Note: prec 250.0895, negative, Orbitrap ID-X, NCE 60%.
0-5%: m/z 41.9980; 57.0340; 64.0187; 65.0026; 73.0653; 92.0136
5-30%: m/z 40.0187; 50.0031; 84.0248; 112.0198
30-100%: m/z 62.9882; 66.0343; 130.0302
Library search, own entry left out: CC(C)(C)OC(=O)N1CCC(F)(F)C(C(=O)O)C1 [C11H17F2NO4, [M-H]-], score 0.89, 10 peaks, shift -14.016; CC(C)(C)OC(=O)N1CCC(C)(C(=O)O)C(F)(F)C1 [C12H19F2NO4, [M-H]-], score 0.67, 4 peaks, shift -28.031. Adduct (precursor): [M-H]-. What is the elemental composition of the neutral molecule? C10H15F2NO4. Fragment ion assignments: 84.0248 C4H3FN-; 73.0653 C4H9O-; 66.0343 C4H4N-; 57.0340 C3H5O-; 50.0031 C3N-; 41.9980 CNO-; 40.0187 C2H2N-. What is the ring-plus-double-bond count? 3. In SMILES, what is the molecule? C(=O)(OC(C)(C)C)N1CC(C(=O)O)(C(F)F)C1.
